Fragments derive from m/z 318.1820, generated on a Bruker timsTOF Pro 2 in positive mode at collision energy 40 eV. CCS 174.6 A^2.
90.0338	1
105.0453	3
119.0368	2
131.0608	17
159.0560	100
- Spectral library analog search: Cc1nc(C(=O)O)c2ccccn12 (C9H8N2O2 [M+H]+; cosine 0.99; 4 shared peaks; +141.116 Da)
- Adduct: [M+H]+
- Formulas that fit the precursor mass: C17H23N3O3 (+2.5 ppm), C15H28NO4P (-2.7 ppm), C11H25F2N3O5 (-4.7 ppm), C12H21F2N7O (-9.0 ppm); 22 CHNOPSFCl formulas within 10 ppm
- What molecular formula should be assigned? C17H23N3O3
- Annotate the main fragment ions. 159.0560 C9H7N2O+; 131.0608 C8H7N2+
- Unsaturation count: 8
- Structure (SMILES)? COC(=O)CCN(CC(C)C)C(=O)c1nc(C)n2ccccc12
- Molecule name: methyl 3-(1-{3-methylimidazo[1,5-a]pyridin-1-yl}-N-(2-methylpropyl)formamido)propanoate
